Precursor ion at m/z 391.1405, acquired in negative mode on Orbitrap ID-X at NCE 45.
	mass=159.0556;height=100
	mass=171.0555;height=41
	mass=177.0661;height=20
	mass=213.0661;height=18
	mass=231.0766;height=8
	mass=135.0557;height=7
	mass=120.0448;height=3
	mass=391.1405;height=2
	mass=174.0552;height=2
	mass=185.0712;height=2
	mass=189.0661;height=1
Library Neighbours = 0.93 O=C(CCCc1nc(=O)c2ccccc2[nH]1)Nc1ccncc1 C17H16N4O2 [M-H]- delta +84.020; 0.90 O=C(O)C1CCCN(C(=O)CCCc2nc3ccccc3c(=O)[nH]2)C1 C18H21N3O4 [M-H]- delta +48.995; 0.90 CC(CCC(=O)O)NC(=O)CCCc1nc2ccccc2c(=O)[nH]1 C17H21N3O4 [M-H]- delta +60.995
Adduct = [M-H]-
Neutral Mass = 392.1485
Formula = C21H20N4O4
Precursor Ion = C21H19N4O4-
Groups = amide, lactam, benzene ring, pyrimidine
Smiles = CN1C(=O)COc2cc(NC(=O)CCCc3nc(=O)c4ccccc4[nH]3)ccc21
